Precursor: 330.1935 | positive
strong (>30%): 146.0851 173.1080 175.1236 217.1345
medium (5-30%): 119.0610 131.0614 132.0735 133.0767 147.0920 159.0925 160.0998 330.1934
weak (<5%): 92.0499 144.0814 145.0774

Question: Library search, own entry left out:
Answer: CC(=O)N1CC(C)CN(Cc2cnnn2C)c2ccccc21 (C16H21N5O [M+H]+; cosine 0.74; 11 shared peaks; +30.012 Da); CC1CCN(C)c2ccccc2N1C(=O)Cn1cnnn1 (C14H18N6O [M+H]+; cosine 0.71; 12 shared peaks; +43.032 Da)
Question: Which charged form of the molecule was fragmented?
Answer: [M+H]+
Question: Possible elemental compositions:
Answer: C14H24FN5O3 (-0.3 ppm), C16H28ClN3O2 (-2.4 ppm), C17H23N5O2 (+3.2 ppm), C17H31NOS2 (+4.6 ppm), C12H21F2N9 (-7.8 ppm); 25 CHNOPSFCl formulas within 10 ppm
Question: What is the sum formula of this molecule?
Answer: C17H23N5O2
Question: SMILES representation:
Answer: CC(=O)N1CC(C)CN(Cc2nc(N(C)C)no2)c2ccccc21
Question: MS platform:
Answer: Bruker timsTOF Pro 2
Question: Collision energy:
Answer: 20/40/60 eV combined
Question: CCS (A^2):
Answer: 171.9
